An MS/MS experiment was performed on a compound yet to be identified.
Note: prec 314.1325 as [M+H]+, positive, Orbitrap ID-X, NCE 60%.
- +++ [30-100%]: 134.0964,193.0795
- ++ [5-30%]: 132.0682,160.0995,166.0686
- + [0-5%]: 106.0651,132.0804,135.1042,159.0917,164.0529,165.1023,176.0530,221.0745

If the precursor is [M+H]+, then M = 314.1325 - 1.0073 = 313.1252 Da.
Got 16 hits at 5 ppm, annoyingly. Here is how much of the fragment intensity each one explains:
C9H21ClFN7S +0.2 ppm, 72%
C17H19N3OS +1.1 ppm, 100%
C16H21ClFNO2 +2.4 ppm, 82%
C14H20FN3O2S -2.6 ppm, 100%
Equal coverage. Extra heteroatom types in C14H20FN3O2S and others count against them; C17H19N3OS stands (+1.1 ppm, RDBE 10).
Peak-by-peak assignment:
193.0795 C10H13N2S+, loss of C7H7NO
132.0682 C8H8N2+, loss of C9H12NOS
106.0651 C7H8N+, loss of C10H12N2OS
Structural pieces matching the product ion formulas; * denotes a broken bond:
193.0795 *CSc1nc(C)c2c(n1)CCCC2
132.0682 *c1nc(*)c2c(n1)CCCC2
Compound: Cc1nc(SCC(=O)Nc2ccccc2)nc2c1CCCC2; Formula: C17H19N3OS
